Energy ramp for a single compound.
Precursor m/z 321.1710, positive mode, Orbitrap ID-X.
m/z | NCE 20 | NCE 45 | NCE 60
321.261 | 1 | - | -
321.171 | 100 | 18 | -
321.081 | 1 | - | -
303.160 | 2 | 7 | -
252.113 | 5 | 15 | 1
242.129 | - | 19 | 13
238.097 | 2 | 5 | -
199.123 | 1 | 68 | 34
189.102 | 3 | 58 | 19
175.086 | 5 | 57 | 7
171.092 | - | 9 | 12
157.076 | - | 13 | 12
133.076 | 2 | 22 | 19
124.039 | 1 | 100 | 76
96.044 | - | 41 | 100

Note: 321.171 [C19H21N4O+] is the top peak at low CE, replaced by 96.044 [C5H6NO+] once the energy is high.
1. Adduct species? [M+H]+
2. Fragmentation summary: 242.129 C14H16N3O+, 199.123 C13H15N2+, 189.102 C11H13N2O+, 175.086 C10H11N2O+, 171.092 C11H11N2+, 157.076 C10H9N2+, 133.076 C8H9N2+, 96.044 C5H6NO+
3. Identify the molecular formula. C19H20N4O
4. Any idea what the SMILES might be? Cn1c(C2CCCCN2C(=O)c2ccccn2)nc2ccccc21
